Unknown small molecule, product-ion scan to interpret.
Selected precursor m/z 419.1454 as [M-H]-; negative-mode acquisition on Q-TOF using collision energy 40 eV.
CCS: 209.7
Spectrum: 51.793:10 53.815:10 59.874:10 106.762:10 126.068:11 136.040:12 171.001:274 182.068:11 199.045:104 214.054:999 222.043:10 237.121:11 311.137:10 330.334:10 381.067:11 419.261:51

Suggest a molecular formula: C21H25FN2O4S. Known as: N-(4-fluorophenyl)-1-(4-propoxybenzenesulfonyl)piperidine-4-carboxamide. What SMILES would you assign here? C1CC(C(=O)Nc2ccc(F)cc2)CCN1S(=O)(=O)c1ccc(OCCC)cc1.
